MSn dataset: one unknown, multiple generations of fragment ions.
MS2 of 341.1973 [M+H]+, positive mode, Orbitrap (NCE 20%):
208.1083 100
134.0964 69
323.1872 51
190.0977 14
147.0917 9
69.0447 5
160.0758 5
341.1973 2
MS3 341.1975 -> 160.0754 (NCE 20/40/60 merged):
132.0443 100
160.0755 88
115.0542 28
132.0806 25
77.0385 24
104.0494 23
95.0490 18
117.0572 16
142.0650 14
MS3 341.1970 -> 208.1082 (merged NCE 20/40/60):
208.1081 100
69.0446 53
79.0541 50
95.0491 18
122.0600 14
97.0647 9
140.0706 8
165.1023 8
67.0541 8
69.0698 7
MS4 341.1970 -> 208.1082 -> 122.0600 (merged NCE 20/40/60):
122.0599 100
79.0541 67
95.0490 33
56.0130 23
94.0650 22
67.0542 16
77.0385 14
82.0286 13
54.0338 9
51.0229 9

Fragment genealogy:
C19H25N4O2+ -(C9H15N3O)-> C10H10NO+
C19H25N4O2+ -(C9H11N)-> C10H14N3O2+ -(C3H6N2O)-> C7H8NO+
{"formula": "C19H24N4O2", "smiles": "O=C(NC1CC(Cn2cccn2)CC1O)N1CCCc2ccccc21"}
